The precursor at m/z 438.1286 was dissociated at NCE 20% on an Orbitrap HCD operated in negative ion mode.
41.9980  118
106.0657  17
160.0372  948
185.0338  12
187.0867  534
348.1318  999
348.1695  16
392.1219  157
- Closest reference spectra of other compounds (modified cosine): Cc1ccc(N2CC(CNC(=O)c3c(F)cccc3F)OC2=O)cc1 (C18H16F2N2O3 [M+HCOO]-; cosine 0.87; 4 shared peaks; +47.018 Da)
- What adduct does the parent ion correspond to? [M+HCOO]-
- Elemental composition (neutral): C19H18F3N3O3
- Annotated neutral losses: CH2O2 (formic acid from the adduct) to 392.1219
- Deduced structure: Cc1ccc(N2CC(CNC(=O)Nc3ccccc3C(F)(F)F)OC2=O)cc1
